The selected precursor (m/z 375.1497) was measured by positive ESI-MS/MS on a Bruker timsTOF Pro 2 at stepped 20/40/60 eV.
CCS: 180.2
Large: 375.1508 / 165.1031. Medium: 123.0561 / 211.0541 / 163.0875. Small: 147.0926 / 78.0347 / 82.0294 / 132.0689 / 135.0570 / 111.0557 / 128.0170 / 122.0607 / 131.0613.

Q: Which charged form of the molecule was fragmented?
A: [M+H]+
Q: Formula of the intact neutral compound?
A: C18H22N4O3S
Q: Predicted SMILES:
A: O=S(=O)(c1ccccn1)N1CCC(Oc2cccnc2N2CCCC2)C1
